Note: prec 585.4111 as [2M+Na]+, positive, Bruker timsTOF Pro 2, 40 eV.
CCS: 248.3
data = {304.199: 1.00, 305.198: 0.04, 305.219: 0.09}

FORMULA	C15H27N3O2
